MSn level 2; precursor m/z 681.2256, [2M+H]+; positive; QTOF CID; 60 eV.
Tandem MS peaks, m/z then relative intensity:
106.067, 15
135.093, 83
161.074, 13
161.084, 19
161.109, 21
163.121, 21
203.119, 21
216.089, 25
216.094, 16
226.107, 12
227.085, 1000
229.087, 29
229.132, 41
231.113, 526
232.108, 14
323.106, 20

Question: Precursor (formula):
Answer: C30H41N4O10S2+
Question: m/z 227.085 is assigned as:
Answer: C10H15N2O2S+
Question: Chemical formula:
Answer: C15H20N2O5S
Question: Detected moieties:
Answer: carboxylic acid; amide; aniline nitrogen; sulfonamide; benzene ring
Question: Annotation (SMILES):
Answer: O=C(O)C(C)(C)C(=O)Nc1ccc(C)c(N2CCCS2(=O)=O)c1
Question: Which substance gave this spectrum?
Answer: 2-{[3-(1,1-dioxo-1lambda6,2-thiazolidin-2-yl)-4-methylphenyl]carbamoyl}-2,2-dimethylacetic acid
